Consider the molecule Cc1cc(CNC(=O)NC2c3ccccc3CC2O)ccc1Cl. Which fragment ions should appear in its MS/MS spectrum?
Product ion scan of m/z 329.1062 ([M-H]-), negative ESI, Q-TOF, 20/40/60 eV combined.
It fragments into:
130.066 999 C9H8N-
311.096 772 C18H16ClN2O-
148.076 485 C9H10NO-
180.022 410 C9H7ClNO-
152.027 211 C8H7ClN-
301.112 122 C17H18ClN2O-
174.056 57 C10H8NO2-
128.050 36 C9H6N-
Collision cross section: 181.0
